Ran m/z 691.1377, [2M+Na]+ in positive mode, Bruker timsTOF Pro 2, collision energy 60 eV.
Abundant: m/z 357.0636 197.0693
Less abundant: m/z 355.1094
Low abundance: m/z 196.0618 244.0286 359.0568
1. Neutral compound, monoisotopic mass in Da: 334.0736
2. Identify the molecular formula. C14H14N4O4S
3. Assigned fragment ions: 197.0693 C10H10N2NaO+
4. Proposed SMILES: c1(C)nc(CS(=O)(=O)c2nccn2-c2cccc(OC)c2)no1
